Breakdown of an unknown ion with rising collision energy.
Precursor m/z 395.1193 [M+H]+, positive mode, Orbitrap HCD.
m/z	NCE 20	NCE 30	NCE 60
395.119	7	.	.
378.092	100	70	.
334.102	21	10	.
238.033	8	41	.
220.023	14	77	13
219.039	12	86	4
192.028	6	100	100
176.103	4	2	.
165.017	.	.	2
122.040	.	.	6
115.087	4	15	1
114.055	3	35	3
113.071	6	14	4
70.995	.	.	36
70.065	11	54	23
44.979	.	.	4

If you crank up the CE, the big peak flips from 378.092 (C17H17FN3O4S+) to 192.028 (C10H7FNS+).
1. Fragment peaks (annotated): 378.092 C17H17FN3O4S+; 334.102 C16H17FN3O2S+; 220.023 C11H7FNOS+; 219.039 C11H8FN2S+; 192.028 C10H7FNS+; 115.087 C5H11N2O+; 114.055 C5H8NO2+; 113.071 C5H9N2O+
2. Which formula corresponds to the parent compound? C17H19FN4O4S
3. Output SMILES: NC(=O)NCCCC(NC(=O)Cc1csc(-c2ccccc2F)n1)C(=O)O
